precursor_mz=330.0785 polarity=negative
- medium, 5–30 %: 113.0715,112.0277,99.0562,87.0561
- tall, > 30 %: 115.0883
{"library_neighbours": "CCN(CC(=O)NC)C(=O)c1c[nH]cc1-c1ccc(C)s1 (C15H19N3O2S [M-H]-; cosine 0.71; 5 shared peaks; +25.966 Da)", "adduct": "[M-H]-", "candidate_formulas": "C10H22NO7PS (+1.0 ppm), C14H19Cl2N3O2 (+1.0 ppm), C10H17N7O2S2 (-8.3 ppm); 73 CHNOPSFCl formulas within 10 ppm", "formula": "C14H19Cl2N3O2", "rdbe": "6", "smiles": "C(C)(NC(=O)N(CC)CC(=O)NC)c1ccc(Cl)c(Cl)c1", "instrument": "Bruker timsTOF Pro 2", "collision_energy": "40 eV", "ccs": "176.8"}
